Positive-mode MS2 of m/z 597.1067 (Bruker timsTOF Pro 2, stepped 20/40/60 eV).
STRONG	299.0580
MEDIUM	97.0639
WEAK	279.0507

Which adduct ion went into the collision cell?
[2M+H]+
Based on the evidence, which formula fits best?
C12H9F3N4S
Annotated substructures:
nitrile; thioether; benzene ring; trifluoromethyl
Identify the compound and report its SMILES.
Cn1cnnc1CSc1ccc(C#N)c(C(F)(F)F)c1
